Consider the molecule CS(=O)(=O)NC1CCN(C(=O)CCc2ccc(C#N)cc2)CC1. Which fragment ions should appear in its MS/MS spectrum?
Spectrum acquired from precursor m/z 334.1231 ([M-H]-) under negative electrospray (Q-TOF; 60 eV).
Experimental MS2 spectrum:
m/z интенсивность отнесение
63.963 20 O2S-
77.978 8 CH2O2S-
78.974 52 HNO2S-
78.986 27 CH3O2S-
90.985 5 C2H3O2S-
93.997 100 CH4NO2S-
102.035 18 C7H4N-
104.989 15 C2H3NO2S-
120.012 44 C3H6NO2S-
128.050 10
130.065 3 C9H8N-
144.036 10 C5H8N2OS-
156.044 4
161.038 8 C5H9N2O2S-
162.046 62 C5H10N2O2S-
177.071 96 C6H13N2O2S-
Ion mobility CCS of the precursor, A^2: 187.3
